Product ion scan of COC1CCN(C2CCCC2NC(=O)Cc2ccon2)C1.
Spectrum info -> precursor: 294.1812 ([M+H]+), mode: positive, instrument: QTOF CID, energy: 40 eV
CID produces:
strong (>30%): 110.024 [C5H4NO2+] 84.082 [C5H10N+]
medium (5-30%): 127.051 [C5H7N2O2+] 193.098 [C10H13N2O2+] 82.030 [C4H4NO+] 67.055 [C5H7+] 168.139 [C10H18NO+]
weak (<5%): 102.092 [C5H12NO+] 109.040 [C5H5N2O+] 70.066 [C4H8N+] 85.066 [C5H9O+] 136.113 [C9H14N+]
CCS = 167.7
